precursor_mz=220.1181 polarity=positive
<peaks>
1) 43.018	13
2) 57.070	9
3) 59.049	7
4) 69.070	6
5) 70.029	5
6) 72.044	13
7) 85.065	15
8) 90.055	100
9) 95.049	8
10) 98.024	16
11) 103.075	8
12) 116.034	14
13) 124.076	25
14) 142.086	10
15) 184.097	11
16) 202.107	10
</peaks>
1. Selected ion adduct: [M+H]+
2. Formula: C9H17NO5
3. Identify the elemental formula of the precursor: C9H18NO5+
4. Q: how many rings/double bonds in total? 2
5. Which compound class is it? Organic oxygen compounds > Organooxygen compounds > Alcohols and polyols
6. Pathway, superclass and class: Amino acids and Peptides / Small peptides / Dipeptides
7. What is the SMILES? CC(C)(CO)C(O)C(=O)NCCC(=O)O
8. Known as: pantothenic acid
9. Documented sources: Caenorhabditis elegans
10. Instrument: Orbitrap ID-X
11. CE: 30% (normalized)
